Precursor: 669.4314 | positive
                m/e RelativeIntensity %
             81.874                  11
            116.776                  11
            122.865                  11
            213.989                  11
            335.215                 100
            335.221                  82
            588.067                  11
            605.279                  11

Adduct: [2M+H]+
Formula: C16H26N6O2
Rdbe: 7
Instrument: Bruker timsTOF Pro 2
Collision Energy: 40 eV
Ccs: 247.8
